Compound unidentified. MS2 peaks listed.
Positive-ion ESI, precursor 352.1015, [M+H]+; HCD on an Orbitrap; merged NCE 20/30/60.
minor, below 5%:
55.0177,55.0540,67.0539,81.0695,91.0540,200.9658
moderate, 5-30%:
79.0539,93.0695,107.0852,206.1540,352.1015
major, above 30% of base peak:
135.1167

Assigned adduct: [M+H]+. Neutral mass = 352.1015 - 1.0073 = 351.0942 Da.
Allowing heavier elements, C16H22BrN3O fits at -1.1 ppm (RDBE 7).
Product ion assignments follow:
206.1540 C13H20NO+, loss of C3H3BrN2
200.9658 C6H6BrN2O+, loss of C10H17N
135.1167 C10H15+, loss of C6H8BrN3O
107.0852 C8H11+, loss of C8H12BrN3O
93.0695 C7H9+, loss of C9H14BrN3O
79.0539 C6H7+, loss of C10H16BrN3O
Observed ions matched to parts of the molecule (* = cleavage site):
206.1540 *CCC(=O)NC12CC3CC(CC(C3)C1)C2
200.9658 *C(=O)CCn1cc(Br)cn1
135.1167 *C12CC3CC(CC(C3)C1)C2
ID: O=C(CCn1cc(Br)cn1)NC12CC3CC(CC(C3)C1)C2  FORMULA: C16H22BrN3O
